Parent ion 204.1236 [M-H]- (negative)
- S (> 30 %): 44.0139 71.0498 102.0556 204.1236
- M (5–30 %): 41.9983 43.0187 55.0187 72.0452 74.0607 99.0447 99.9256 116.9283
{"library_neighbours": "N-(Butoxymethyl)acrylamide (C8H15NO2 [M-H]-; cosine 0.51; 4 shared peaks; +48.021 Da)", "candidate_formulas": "C9H19NO4 (-2.6 ppm), C10H20FNS (+4.0 ppm)", "formula": "C9H19NO4", "precursor_ion": "C9H18NO4-", "fragments": "102.0556 C4H8NO2-, 71.0498 C4H7O-, 44.0139 CH2NO-", "smiles": "OCC(C)(C)C(O)C(=O)NCCCO", "instrument": "Orbitrap ID-X, MSn scans merged into one pseudo-MS2", "collision_energy": "stepped or merged NCE 20/30/40/60"}
